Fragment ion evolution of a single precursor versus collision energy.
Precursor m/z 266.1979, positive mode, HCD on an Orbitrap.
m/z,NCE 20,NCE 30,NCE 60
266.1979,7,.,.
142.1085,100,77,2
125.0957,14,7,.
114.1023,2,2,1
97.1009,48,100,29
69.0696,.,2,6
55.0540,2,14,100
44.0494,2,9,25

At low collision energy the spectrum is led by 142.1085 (C5H12N5+); at high energy, 55.0540 (C4H7+) takes over.
{"adduct": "[M+H]+", "formula": "C13H23N5O", "smiles": "CC(CN(C)C(=O)C1CCCC1(C)C)c1nn[nH]n1"}
